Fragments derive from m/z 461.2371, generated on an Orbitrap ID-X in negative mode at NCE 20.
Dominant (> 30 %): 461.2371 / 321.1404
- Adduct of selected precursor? [M-H]-
- What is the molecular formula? C27H31FN4O2
- What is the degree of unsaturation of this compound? 14
- Structure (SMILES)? O=C(NCCN1CCCC1)c1cc(-c2ccc(CN3CCOCC3)cc2)nc2ccc(F)cc12
